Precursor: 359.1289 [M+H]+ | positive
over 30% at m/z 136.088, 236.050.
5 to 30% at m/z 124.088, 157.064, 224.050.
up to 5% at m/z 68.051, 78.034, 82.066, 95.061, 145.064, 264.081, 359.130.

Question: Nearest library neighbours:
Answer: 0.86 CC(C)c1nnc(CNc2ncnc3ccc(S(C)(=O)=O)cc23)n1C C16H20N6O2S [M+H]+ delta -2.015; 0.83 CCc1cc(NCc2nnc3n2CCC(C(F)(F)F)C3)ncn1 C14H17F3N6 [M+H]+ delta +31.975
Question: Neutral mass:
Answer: 358.1212
Question: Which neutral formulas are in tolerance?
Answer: C16H18N6O2S (+1.2 ppm), C8H19F5N6O2S (+1.6 ppm), C14H28FO3PS2 (+4.1 ppm), C10H20F2N6O4S (-5.2 ppm), C12H24ClFN4O3S (-7.1 ppm); 98 CHNOPSFCl formulas within 10 ppm
Question: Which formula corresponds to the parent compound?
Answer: C16H18N6O2S
Question: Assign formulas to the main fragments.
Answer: 236.050 C10H10N3O2S+, 136.088 C7H10N3+, 124.088 C6H10N3+
Question: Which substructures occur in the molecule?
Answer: sulfone, benzene ring, pyrimidine
Question: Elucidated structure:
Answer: Cc1nnc(CNc2ncnc3ccc(S(C)(=O)=O)cc23)n1C1CC1
Question: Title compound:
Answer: N-[(4-cyclopropyl-5-methyl-4H-1,2,4-triazol-3-yl)methyl]-6-methanesulfonylquinazolin-4-amine
Question: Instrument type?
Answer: Bruker timsTOF Pro 2
Question: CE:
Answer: 40 eV
Question: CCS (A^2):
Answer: 190.4
